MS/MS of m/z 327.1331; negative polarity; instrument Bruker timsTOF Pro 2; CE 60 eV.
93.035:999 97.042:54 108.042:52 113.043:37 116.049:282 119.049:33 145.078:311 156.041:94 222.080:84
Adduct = [M-H]-
Neutral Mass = 328.1399
Formula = C16H19F3N2O2
Fragments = 156.041 C5H7F3O2-, 116.049 C8H6N-
Smiles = NC1c2ccccc2CC1NC(=O)C1(C(F)(F)F)CCOCC1
Name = N-[(1R,2R)-1-amino-2,3-dihydro-1H-inden-2-yl]-4-(trifluoromethyl)oxane-4-carboxamide
